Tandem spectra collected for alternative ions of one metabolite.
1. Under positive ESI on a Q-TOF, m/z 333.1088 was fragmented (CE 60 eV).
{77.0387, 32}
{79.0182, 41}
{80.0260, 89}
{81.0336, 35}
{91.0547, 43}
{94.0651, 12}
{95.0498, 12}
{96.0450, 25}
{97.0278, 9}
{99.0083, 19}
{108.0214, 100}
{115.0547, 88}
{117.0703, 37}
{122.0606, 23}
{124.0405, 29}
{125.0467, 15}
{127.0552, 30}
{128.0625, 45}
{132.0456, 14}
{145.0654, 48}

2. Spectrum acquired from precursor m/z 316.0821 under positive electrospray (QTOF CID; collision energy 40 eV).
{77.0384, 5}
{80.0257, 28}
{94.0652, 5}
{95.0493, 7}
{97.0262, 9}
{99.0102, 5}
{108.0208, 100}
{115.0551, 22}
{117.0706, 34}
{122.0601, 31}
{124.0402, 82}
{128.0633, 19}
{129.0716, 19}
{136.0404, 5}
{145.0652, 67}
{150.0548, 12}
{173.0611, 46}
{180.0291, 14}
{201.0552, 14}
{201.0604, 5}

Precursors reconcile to 332.1015 from 333.1088 as [M+H]+, 332.1014 from 316.0821 as [M+H-NH3]+.
Q: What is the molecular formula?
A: C16H16N2O6
Q: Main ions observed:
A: from the [M+H]+ precursor, 145.0654 C10H9O+; 128.0625 C10H8+; 108.0214 C6H4O2+; 91.0547 C7H7+; 80.0260 C5H4O+
Q: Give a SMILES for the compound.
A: NC(=O)CC(NC(=O)c1ccc(COc2ccccc2)o1)C(=O)O
